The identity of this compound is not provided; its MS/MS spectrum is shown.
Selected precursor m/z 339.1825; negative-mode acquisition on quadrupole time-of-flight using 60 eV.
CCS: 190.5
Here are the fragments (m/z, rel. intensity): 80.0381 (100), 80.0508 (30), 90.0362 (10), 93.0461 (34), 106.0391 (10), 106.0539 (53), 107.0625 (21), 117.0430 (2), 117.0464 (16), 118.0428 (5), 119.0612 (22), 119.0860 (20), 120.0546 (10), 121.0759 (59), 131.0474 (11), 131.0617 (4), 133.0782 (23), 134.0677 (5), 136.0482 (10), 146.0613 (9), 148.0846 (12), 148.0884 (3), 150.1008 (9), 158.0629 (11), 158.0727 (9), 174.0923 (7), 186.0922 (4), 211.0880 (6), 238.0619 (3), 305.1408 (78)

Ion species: [M-H]-. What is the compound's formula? C19H24N4O2. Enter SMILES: CC(C)c1ccc(C(=O)N2CCCC(c3cc(C(N)=O)[nH]n3)C2)cc1. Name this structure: 3-{1-[4-(propan-2-yl)benzoyl]piperidin-3-yl}-1H-pyrazole-5-carboxamide.
